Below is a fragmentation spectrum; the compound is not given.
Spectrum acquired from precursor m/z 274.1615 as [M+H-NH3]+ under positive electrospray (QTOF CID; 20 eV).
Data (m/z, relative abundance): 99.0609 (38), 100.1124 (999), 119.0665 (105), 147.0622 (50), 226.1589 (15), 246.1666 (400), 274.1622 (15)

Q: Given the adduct [M+H-NH3]+, what is the neutral mass? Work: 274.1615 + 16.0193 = 290.1808 Da.
A 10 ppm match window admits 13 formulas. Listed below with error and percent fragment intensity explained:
C14H24F2N2O2 +0.6 ppm, 100%
C9H22N8O3 -2.5 ppm, 97%
C7H21F3N8O +6.0 ppm, 95%
With C14H24F2N2O2, the peak at m/z 99.0609 becomes C6H8F+; with C9H22N8O3 it stays unassigned.
Fragment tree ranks C14H24F2N2O2 first (+0.6 ppm, RDBE 3).
So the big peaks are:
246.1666 C13H22F2NO+, loss of carbon monoxide (CO)
147.0622 C7H9F2O+, loss of C7H13NO
119.0665 C6H9F2+, loss of C8H13NO2
100.1124 C6H14N+, loss of C8H8F2O2
99.0609 C6H8F+, loss of C8H14FNO2
Our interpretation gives 2-[(4,4-difluorocyclohexyl)formamido]-2-ethyl-3-methylbutanamide (C14H24F2N2O2): CCC(NC(=O)C1CCC(F)(F)CC1)(C(N)=O)C(C)C
